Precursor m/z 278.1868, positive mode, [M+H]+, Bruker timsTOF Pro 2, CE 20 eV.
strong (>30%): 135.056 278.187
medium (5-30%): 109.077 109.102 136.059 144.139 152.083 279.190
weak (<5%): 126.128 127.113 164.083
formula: C15H23N3O2
groups: urea, pyridine
name: 1-(6-methylpyridin-3-yl)-3-{[2-(propan-2-yl)oxolan-3-yl]methyl}urea
smiles: Cc1ccc(NC(=O)NCC2CCOC2C(C)C)cn1
